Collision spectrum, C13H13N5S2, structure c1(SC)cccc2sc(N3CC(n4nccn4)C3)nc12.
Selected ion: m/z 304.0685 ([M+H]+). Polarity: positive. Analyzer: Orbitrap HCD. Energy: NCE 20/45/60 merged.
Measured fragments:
strong (>30%): 193.9965 [C8H6N2S2+] 209.0203 [C9H9N2S2+] 304.0689 [C13H14N5S2+]
medium (5-30%): 135.0134 [C7H5NS+] 162.0244 [C8H6N2S+] 166.9855 [C7H5NS2+] 187.0322 [C10H7N2S+] 219.0044 [C10H7N2S2+] 220.0123 [C10H8N2S2+] 235.0359 [C11H11N2S2+]
weak (<5%): 136.0214 [C7H6NS+] 150.0004 179.9936 [C8H6NS2+] 182.0092 [C8H8NS2+] 193.0014 [C9H7NS2+] 208.0249 [C10H10NS2+]
